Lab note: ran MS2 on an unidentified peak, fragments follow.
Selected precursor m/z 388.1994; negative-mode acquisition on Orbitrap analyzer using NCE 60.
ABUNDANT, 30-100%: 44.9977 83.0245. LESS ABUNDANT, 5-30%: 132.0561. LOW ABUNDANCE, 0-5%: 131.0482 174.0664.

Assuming [M+HCOO]-, subtracting the adduct gives 388.1994 - 44.9982 = 343.2012 Da for the neutral.
Of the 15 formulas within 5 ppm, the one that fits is C18H25N5O2 (+1.1 ppm, RDBE 9).
Fragments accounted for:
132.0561 C7H6N3-, loss of C12H20N2O4
83.0245 C3H3N2O-, loss of C16H23N3O3
Bond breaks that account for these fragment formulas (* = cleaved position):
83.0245 *c1noc(C)n1
Result: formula C18H25N5O2, SMILES Cc1nc(-c2cccc(NC(=O)NCCC3CCN(C)CC3)c2)no1
